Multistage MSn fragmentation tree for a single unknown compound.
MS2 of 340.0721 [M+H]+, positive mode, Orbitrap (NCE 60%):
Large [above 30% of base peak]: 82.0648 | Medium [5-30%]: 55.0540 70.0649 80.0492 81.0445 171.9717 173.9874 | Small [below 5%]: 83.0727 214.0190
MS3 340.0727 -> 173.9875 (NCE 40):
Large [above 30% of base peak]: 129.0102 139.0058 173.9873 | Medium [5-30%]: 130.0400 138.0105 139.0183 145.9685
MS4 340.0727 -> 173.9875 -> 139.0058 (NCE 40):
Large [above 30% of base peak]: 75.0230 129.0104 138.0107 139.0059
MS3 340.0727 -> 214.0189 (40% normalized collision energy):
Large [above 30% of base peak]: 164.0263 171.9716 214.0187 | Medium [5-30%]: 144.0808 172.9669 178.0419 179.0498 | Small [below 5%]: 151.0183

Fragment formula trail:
C14H16Cl2N5O+ -(C7H10N4O)-> C7H6Cl2N+
1. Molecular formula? C14H15Cl2N5O
2. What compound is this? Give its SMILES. O=C(CN1CCC(n2ccnn2)C1)Nc1ccc(Cl)cc1Cl
